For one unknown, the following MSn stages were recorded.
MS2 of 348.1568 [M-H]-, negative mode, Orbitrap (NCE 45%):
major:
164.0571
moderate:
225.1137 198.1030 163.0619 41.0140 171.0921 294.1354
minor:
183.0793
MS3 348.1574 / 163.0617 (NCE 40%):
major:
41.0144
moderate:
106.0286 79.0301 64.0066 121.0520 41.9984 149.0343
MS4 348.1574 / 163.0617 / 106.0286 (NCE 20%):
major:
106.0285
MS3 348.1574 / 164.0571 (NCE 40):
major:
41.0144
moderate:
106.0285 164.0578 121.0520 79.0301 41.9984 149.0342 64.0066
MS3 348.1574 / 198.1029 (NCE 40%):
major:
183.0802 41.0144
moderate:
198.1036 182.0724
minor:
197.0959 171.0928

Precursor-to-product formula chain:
C18H18N7O-, minus C12H12N2 gives C6H6N5O-
C18H18N7O-, minus C6H6N4O gives C12H12N3-
formula	C18H19N7O
smiles	Cc1ccc(C)c(-n2ncc(Nc3nc4c(cnn4C)c(=O)[nH]3)c2C)c1
